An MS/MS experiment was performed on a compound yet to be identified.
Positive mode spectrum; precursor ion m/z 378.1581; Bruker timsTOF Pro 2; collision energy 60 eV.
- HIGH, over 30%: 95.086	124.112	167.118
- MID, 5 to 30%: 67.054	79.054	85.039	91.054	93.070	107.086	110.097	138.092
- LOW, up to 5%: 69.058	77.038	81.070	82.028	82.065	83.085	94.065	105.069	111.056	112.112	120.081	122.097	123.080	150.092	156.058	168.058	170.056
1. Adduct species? [M+H]+
2. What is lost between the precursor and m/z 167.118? C10H10ClNO2
3. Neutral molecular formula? C19H24ClN3O3
4. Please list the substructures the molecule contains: amide, imide, urea, benzene ring, aryl chloride
5. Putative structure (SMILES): Cc1cc(C)c(NC(=O)CN2C(=O)NC3(CCC(C)CC3)C2=O)c(Cl)c1
